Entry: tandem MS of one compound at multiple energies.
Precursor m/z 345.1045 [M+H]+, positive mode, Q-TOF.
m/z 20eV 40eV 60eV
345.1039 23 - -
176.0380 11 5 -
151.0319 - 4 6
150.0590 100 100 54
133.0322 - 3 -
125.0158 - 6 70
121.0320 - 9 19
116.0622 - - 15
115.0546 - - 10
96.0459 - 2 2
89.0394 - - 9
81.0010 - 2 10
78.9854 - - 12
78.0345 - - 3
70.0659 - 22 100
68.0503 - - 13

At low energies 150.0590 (C5H12NO2S+) dominates the spectrum; 70.0659 (C4H8N+) does so at high energies.
Fragments	176.0380 C6H10NO3S+, 150.0590 C5H12NO2S+, 125.0158 C7H6Cl+, 121.0320 C4H9O2S+, 116.0622 C9H8+, 78.9854 CH3O2S+, 70.0659 C4H8N+, 68.0503 C4H6N+
Formula	C15H21ClN2O3S
Smiles	CS(=O)(=O)C1CCN(C(=O)NCCCc2ccc(Cl)cc2)C1
